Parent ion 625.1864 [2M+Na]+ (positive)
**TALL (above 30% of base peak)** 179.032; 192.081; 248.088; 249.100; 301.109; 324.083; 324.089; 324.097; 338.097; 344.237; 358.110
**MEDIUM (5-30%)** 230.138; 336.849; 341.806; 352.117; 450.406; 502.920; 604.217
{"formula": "C13H19NO5S", "fragments": "324.089 C13H19NNaO5S+", "smiles": "Cc1cc(S(=O)(=O)N2CCOCC23CCOC3)c(C)o1", "name": "6-[(2,5-dimethylfuran-3-yl)sulfonyl]-2,9-dioxa-6-azaspiro[4.5]decane", "instrument": "Bruker timsTOF Pro 2", "collision_energy": "40 eV", "ccs": "234.4"}
